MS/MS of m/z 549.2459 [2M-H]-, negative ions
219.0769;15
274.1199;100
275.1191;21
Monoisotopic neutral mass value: 275.1270. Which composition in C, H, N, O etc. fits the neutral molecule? C14H17N3O3. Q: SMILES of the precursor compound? Cc1nc2c(C(=O)NC3CC(O)C(O)C3)cccc2[nH]1. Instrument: Bruker timsTOF Pro 2. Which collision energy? 40 eV. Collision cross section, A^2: 218.1.
